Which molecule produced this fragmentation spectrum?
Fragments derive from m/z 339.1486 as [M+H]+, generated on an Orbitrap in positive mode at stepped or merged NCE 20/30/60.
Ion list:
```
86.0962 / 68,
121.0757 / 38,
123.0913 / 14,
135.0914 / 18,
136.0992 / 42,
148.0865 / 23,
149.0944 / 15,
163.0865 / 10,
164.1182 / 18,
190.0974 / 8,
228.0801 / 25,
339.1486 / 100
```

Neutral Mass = 338.1413
Precursor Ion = C15H23N4O3S+
Fragments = 136.0992 C8H12N2+; 121.0757 C7H9N2+; 86.0962 C5H12N+
Formula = C15H22N4O3S
Rdbe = 7
Smiles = Cc1cc2c(cc1NC(=O)NC1CCCC1)N(C)S(=O)(=O)N2C
